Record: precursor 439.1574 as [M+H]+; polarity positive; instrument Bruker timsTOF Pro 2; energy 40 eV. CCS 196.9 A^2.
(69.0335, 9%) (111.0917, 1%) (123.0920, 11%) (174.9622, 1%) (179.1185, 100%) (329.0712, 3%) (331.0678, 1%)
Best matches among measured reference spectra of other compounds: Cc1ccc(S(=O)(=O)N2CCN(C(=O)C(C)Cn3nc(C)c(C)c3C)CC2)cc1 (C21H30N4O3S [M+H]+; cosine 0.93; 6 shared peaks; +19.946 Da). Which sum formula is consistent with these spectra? C20H27ClN4O3S. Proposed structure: c1(C)c(C)c(C)nn1CC(C)C(=O)N1CCN(S(=O)(=O)c2ccc(Cl)cc2)CC1.
